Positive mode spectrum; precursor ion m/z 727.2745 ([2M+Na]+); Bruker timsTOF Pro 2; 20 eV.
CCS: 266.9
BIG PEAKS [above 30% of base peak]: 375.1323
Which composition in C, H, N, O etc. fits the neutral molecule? C20H20N2O4.
